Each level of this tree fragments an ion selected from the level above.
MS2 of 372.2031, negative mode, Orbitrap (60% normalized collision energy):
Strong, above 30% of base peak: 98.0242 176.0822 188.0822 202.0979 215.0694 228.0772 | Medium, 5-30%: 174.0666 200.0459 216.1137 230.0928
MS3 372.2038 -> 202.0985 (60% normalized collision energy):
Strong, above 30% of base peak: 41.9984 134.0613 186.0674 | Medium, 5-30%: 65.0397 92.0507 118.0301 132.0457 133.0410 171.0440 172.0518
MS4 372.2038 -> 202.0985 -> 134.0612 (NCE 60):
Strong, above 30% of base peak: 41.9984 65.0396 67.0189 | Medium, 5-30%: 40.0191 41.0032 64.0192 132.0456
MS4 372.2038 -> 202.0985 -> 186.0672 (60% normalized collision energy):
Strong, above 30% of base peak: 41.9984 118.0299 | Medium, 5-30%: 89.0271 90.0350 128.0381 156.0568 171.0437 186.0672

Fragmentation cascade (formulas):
C19H26N5O3- -(C8H14N2O2)-> C11H12N3O- -(CH4)-> C10H8N3O-
1. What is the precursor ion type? [M-H]-
2. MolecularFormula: C19H27N5O3
3. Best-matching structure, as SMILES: Cc1nn(C)c2[nH]c(=O)c(CCC(=O)NCC(=O)N3CCCCC3)c(C)c12
